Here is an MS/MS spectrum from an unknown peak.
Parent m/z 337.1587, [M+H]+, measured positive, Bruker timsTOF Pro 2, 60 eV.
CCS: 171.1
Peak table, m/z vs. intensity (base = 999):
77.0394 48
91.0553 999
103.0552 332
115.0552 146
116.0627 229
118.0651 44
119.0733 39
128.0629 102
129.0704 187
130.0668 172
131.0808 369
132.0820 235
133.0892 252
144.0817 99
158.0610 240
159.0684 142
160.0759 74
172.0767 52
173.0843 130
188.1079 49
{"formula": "C17H24N2O3S", "groups": "urea, benzene ring", "smiles": "CN(CC1(c2ccccc2)CC1)C(=O)NCC1CCCS1(=O)=O", "name": "1-[(1,1-dioxo-1lambda6-thiolan-2-yl)methyl]-3-methyl-3-[(1-phenylcyclopropyl)methyl]urea"}
